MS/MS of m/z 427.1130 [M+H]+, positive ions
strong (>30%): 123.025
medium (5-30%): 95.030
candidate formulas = C12H28FN2O7PS2 (-0.6 ppm), C22H19FN2O4S (+1.8 ppm), C15H29Cl2FO6S (+2.7 ppm), C16H20FN6O3PS (+4.2 ppm), C25H15FN2O4 (+9.7 ppm); 275 CHNOPSFCl formulas within 10 ppm
formula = C22H19FN2O4S
groups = amide, phenol, benzene ring, thiophene, aryl fluoride
smiles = Cc1cc(NC(=O)c2cccc(F)c2)sc1C(=O)N1CCOc2cc(O)ccc2C1
instrument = Bruker timsTOF Pro 2
collision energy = 60 eV
ccs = 205.7
